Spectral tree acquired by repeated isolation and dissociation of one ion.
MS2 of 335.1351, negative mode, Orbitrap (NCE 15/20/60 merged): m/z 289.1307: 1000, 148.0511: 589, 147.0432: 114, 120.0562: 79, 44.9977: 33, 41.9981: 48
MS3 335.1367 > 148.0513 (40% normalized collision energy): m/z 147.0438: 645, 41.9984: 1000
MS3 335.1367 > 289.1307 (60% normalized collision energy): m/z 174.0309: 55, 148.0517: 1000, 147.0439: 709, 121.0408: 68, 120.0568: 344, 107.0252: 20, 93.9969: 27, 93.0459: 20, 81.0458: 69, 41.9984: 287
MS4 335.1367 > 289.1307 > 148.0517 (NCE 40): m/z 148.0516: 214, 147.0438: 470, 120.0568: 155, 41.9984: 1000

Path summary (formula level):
C15H19N4O5- -(C8H13NO4)-> C7H6N3O-
C15H19N4O5- -(CH2O2)-> C14H17N4O3- -(C7H11NO2)-> C7H6N3O-
Question: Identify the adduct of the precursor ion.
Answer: [M+HCOO]-
Question: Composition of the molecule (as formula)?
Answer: C14H18N4O3
Question: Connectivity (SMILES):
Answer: O=C(CN1CCCC1CO)Nc1ccc2[nH]c(=O)[nH]c2c1
